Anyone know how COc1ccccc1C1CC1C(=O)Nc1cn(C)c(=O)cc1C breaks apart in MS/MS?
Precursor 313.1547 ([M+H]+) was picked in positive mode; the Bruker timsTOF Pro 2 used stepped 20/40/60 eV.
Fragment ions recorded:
mz	norm. int.	label
313.1557	100	C18H21N2O3+
165.0668	22	C8H9N2O2+
138.0798	18	C7H10N2O+
139.0874	17	C7H11N2O+
179.0823	5	C9H11N2O2+
95.0619	4	C5H7N2+
124.0638	4	C6H8N2O+
Collision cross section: 181.5
